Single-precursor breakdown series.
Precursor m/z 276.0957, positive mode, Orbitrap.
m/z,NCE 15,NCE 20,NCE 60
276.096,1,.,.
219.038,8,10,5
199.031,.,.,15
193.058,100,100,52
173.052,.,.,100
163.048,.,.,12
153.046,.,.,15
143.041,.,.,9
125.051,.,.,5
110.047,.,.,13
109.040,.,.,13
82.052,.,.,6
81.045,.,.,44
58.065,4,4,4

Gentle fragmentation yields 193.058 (C7H8F3N2O+) as the main ion, while stronger fragmentation makes 173.052 (C7H7F2N2O+) the main ion.
1. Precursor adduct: [M+H]+
2. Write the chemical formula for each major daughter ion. 219.038 C8H6F3N2O2+; 199.031 C8H5F2N2O2+; 193.058 C7H8F3N2O+; 173.052 C7H7F2N2O+; 163.048 C6H6F3N2+; 153.046 C7H6FN2O+; 110.047 C5H6N2O+; 109.040 C5H5N2O+
3. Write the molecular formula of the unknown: C11H12F3N3O2
4. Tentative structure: O=C(Nc1cccn(CC(F)(F)F)c1=O)NC1CC1
